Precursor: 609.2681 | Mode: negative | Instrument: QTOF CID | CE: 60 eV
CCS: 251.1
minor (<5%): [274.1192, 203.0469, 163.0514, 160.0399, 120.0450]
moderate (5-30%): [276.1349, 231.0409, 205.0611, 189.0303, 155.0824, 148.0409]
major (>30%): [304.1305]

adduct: [2M-H]-
formula: C15H19N3O4
name: N-tert-butyl-2-[(3-oxo-3,4-dihydro-2H-1,4-benzoxazin-6-yl)formamido]acetamide
smiles: CC(C)(C)NC(=O)CNC(=O)c1ccc2c(c1)NC(=O)CO2
